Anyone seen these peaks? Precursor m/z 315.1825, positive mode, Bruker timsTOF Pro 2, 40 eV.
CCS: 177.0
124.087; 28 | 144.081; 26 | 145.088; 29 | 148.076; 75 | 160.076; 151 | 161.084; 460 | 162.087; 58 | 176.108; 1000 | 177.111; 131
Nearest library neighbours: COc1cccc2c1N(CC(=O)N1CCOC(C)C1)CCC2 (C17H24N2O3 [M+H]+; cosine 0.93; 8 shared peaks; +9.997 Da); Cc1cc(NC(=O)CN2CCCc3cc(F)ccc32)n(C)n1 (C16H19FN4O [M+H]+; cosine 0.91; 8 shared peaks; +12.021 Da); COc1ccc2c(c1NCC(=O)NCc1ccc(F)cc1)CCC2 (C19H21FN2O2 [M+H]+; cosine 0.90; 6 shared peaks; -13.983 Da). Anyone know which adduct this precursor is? [M+H]+. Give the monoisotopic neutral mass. 314.1743. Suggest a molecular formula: C17H22N4O2. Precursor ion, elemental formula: C17H23N4O2+. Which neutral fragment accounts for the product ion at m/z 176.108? C6H9N3O. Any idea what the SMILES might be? C1CCN(CC(=O)Nc2cc(C)nn2C)c2c1cccc2OC.
